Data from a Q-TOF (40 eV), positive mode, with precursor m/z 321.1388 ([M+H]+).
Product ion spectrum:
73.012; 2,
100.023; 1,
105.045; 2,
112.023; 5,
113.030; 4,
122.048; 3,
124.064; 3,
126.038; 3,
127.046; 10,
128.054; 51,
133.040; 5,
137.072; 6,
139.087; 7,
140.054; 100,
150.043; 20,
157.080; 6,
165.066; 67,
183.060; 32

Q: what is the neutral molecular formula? C15H20N4O2S. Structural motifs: methoxy, urea, pyridine, thiazole. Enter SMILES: COc1ccc(NC(=O)NCC(C)c2nc(C)cs2)c(C)n1. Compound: 1-(6-methoxy-2-methylpyridin-3-yl)-3-[2-(4-methyl-1,3-thiazol-2-yl)propyl]urea.
